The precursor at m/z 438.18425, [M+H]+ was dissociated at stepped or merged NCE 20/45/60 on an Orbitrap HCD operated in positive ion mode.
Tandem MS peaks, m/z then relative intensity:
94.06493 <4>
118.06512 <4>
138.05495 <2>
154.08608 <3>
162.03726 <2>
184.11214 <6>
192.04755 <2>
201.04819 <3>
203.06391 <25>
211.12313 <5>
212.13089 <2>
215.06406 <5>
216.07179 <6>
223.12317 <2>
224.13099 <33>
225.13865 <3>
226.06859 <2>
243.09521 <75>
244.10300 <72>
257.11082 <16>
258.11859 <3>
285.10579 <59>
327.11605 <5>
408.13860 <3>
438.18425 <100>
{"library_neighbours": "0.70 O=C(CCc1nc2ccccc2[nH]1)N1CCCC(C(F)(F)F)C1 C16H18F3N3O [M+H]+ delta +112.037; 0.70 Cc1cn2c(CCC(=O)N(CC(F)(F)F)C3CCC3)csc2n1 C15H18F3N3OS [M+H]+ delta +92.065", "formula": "C24H27N3O3S", "smiles": "COc1ccc(OC)c(NC(=O)CSC2=NC3(CCCC3)N=C2c2ccc(C)cc2)c1"}
